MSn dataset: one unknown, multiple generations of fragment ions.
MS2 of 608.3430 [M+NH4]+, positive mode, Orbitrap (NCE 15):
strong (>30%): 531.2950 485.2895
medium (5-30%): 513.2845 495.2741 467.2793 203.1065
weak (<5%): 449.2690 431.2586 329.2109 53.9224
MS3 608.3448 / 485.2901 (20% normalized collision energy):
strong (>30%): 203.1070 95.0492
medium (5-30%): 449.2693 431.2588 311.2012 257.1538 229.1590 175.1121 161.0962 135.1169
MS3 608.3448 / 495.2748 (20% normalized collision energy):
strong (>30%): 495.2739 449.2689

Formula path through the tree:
C32H50NO10+, minus C3H9NO4 gives C29H41O6+
C32H50NO10+, minus C2H11NO4 gives C30H39O6+
FORMULA	C32H46O10
CLASS	Triterpenoids
SMILES	C1C=C(C(C)(C)C(=O)O)C(CC(=O)O)C2(C)C(=O)CC3(C)C(C(C)(O)C(=O)C=CC(C)(C)OC(C)=O)C(O)CC3(C)C12
